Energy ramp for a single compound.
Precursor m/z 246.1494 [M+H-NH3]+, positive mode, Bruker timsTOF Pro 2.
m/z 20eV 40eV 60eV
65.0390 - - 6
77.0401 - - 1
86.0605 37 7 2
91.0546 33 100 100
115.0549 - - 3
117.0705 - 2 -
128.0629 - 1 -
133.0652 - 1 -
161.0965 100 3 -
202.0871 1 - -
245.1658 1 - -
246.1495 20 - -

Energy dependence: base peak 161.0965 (C11H13O+) at low CE -> 91.0546 (C7H7+) at high CE.
Assigned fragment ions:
161.0965 C11H13O+, 91.0546 C7H7+, 86.0605 C4H8NO+
Which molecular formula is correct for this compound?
C15H22N2O2
What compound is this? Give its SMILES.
NCCCC(=O)NC(c1ccccc1)C1CCCO1
